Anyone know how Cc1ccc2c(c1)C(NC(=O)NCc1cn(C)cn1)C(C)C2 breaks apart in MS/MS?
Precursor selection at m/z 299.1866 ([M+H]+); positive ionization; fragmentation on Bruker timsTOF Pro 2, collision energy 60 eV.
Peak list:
No.	MZ	Relative intensity
1	95.0609	100
2	105.0703	56
3	115.0547	16
4	117.0702	10
5	128.0625	10
6	129.0702	22
7	130.0781	36
8	145.1018	19
CCS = 177.4
